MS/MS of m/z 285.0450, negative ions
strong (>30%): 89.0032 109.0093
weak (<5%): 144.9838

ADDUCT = [M-H]-
CANDIDATE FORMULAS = C12H12ClFN2O3 (+0.8 ppm), C13H7F5N2 (-2.3 ppm), C15H11ClN2O2 (+4.8 ppm), C9H18O6S2 (-7.7 ppm); 48 CHNOPSFCl formulas within 10 ppm
FORMULA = C12H12ClFN2O3
SMILES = CN1CCC(NC(=O)c2cc(F)cc(Cl)c2O)C1=O
INSTRUMENT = Bruker timsTOF Pro 2
COLLISION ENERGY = 60 eV
CCS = 162.4
